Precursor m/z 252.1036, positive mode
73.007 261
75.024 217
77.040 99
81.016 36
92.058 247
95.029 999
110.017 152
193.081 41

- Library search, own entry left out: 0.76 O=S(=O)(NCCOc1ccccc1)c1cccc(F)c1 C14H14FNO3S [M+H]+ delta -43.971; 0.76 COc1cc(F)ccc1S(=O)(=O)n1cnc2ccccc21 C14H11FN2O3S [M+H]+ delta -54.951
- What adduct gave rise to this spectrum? [M+H-H2O]+
- Anyone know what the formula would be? C13H16FNO4
- What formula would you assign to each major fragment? 110.017 C6H3FO+; 95.029 C6H4F+; 73.007 C6H+
- Index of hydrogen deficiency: 6
- Resolved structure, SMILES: COc1cc(C(=O)NCC(C)(C)C(=O)O)ccc1F
- Instrument: Bruker timsTOF Pro 2
- Energy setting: 60 eV
- CCS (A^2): 162.4
